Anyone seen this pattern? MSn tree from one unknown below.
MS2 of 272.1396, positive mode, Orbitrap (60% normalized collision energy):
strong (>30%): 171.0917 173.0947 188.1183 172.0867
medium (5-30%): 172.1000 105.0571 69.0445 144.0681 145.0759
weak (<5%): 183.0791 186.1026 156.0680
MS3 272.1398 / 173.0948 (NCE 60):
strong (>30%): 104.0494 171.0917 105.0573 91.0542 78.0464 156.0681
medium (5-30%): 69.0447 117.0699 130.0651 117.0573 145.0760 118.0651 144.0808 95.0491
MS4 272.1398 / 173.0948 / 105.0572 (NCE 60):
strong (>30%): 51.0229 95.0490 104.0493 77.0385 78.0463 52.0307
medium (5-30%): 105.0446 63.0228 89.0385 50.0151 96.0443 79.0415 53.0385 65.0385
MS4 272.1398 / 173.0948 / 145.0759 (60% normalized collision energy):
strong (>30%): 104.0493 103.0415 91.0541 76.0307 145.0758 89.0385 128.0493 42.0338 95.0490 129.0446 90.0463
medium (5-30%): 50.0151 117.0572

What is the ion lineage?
C15H18N3O2+, minus C5H7O2 gives C10H11N3+, minus CH2N gives C9H9N2+
Q: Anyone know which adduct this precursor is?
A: [M+H]+
Q: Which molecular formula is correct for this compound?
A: C15H17N3O2
Q: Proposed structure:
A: CC(NC(=O)C1(O)CC1)c1ccc(-n2ccnc2)cc1
